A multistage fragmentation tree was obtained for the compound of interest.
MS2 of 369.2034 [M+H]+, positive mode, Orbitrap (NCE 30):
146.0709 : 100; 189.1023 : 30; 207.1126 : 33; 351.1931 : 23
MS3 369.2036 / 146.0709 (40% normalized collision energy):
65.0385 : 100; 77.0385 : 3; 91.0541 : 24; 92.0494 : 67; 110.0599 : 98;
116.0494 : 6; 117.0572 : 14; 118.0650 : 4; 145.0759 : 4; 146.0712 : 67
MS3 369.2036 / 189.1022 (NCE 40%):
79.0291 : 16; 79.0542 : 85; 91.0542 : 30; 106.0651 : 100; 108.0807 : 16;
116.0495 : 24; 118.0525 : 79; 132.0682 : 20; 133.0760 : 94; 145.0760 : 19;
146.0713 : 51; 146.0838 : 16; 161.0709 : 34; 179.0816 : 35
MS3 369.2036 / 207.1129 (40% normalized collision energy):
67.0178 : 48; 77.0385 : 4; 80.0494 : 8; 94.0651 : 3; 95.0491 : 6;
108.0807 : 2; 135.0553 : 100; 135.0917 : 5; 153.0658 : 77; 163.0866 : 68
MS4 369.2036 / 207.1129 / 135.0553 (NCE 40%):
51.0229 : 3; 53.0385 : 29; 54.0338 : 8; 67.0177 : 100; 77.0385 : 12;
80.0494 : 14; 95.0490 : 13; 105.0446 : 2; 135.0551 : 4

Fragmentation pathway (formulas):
C19H25N6O2+, minus C11H17N3O2 gives C8H8N3+
C19H25N6O2+, minus C8H12N4O gives C11H13N2O+
C19H25N6O2+, minus C8H10N4 gives C11H15N2O2+, minus C4H8O gives C7H7N2O+
{"formula": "C19H24N6O2", "smiles": "n1c2c(c(C(=O)NCc3nnc4ccc(C)cn34)n1CC)CC(C)OC2C"}
